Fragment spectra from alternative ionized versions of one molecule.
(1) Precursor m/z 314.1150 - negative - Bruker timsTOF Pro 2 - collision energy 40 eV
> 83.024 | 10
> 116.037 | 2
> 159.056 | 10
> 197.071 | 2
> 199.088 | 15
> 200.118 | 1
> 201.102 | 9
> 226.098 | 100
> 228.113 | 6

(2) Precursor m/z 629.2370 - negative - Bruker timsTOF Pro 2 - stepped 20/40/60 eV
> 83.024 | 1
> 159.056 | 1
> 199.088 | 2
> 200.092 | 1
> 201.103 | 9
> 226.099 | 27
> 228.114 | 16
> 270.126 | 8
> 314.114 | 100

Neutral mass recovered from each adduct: 315.1223 from 314.1150 as [M-H]-, 315.1221 from 629.2370 as [2M-H]-.
Which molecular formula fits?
C16H17N3O4
Give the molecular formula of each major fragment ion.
from the [2M-H]- precursor, 314.114 C16H16N3O4-; 270.126 C15H16N3O2-; 228.114 C13H14N3O-; 226.099 C13H12N3O-
Give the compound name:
(2R)-1-[3-(5-methyl-1,2,4-oxadiazol-3-yl)benzoyl]piperidine-2-carboxylic acid
Annotated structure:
Cc1nc(-c2cccc(C(=O)N3CCCCC3C(=O)O)c2)no1
